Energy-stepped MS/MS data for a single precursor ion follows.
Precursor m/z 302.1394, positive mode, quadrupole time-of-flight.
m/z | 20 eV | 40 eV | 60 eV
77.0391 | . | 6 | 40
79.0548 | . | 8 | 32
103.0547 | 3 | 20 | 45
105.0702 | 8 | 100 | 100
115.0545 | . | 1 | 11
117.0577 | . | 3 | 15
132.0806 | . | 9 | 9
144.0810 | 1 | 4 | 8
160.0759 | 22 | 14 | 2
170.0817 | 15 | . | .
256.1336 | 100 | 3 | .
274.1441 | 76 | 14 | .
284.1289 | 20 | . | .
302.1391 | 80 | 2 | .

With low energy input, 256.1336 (C16H18NO2+) is the prominent product ion; with high energy input, 105.0702 (C8H9+) is.
How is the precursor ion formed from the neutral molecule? [M+H]+
Fragmentation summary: 284.1289 C17H18NO3+, 274.1441 C16H20NO3+, 256.1336 C16H18NO2+, 170.0817 C8H12NO3+, 160.0759 C10H10NO+, 117.0577 C8H7N+, 115.0545 C9H7+, 105.0702 C8H9+
Neutral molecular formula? C17H19NO4
Compound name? (3aS,7aS)-2-{bicyclo[4.2.0]octa-1,3,5-triene-7-carbonyl}-octahydropyrano[3,4-c]pyrrole-7a-carboxylic acid
Suggested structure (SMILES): O=C(C1Cc2ccccc21)N1CC2COCCC2(C(=O)O)C1
